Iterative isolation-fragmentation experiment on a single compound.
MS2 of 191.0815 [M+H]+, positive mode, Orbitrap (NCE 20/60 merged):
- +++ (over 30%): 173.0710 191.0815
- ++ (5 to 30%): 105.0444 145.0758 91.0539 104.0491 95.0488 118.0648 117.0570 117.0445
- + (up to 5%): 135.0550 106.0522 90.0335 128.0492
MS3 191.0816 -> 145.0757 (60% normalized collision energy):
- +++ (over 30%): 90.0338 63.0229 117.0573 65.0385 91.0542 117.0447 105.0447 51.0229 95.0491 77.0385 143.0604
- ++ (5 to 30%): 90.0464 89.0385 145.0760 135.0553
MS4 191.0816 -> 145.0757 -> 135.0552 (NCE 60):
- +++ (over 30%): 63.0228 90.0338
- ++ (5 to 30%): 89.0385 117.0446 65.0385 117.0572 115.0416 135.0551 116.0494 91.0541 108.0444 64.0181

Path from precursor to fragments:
C10H11N2O2+ -(CH2O2)-> C9H9N2+
FORMULA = C10H10N2O2
SMILES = Cc1cc(C)n2ccc(C(=O)O)c2n1
